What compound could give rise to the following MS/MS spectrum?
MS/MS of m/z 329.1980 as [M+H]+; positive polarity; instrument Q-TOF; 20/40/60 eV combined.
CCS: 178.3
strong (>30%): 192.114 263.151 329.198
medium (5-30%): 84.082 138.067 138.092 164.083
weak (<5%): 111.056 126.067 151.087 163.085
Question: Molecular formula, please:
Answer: C18H24N4O2
Question: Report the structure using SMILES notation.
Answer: Cn1ccnc(N2CCCC(NC(=O)C3CC4C=CC3C4)C2)c1=O
